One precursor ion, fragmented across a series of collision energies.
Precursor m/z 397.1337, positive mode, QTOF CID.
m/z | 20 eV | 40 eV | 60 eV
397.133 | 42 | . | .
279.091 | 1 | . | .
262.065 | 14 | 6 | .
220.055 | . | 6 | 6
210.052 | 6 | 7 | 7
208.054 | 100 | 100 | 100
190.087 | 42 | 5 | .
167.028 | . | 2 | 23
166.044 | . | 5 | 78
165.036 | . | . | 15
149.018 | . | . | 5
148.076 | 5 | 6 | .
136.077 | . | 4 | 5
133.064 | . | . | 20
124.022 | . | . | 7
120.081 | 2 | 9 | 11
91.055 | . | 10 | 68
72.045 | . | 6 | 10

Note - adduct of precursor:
[M+H]+
Formula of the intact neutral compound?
C20H20N4O3S
Write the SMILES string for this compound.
N(CCC(=O)Nc1nc2ccc(NC(C)=O)cc2s1)C(=O)Cc1ccccc1
